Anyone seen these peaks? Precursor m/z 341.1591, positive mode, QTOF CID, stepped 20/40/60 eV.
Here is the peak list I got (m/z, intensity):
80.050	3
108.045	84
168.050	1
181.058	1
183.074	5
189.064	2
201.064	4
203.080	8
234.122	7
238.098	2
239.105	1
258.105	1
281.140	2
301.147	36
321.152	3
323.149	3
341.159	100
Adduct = [M+H]+
Formula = C16H19F3N4O
Smiles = Cc1[nH]ccc1C(=O)N(C)CC1CCc2nc(C(F)(F)F)cn2C1
Name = N,2-dimethyl-N-{[2-(trifluoromethyl)-5H,6H,7H,8H-imidazo[1,2-a]pyridin-6-yl]methyl}-1H-pyrrole-3-carboxamide
